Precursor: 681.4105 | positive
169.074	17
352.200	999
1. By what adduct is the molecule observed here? [2M+Na]+
2. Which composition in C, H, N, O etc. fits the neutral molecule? C19H27N3O2
3. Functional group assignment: amide; pyridine
4. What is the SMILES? O=C(CCCc1ccccn1)NC1(C(=O)NCC2CC2)CCCC1
5. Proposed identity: N-(cyclopropylmethyl)-1-[4-(pyridin-2-yl)butanamido]cyclopentane-1-carboxamide
6. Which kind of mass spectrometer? Bruker timsTOF Pro 2
7. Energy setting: 60 eV
8. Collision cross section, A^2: 267.8
